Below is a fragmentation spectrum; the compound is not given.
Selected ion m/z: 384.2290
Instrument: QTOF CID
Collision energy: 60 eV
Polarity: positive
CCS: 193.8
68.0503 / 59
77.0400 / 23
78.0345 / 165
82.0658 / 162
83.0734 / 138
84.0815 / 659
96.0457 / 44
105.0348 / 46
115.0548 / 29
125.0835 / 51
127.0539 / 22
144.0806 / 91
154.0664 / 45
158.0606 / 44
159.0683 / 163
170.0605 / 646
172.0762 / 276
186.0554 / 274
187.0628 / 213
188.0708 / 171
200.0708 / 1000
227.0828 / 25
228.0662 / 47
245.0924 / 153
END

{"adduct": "[M+H]+", "formula": "C22H29N3O3", "smiles": "CC(C)(C)N1CCC(NC(=O)COc2ccc(Oc3ccccn3)cc2)CC1", "name": "N-(1-tert-butylpiperidin-4-yl)-2-[4-(pyridin-2-yloxy)phenoxy]acetamide"}
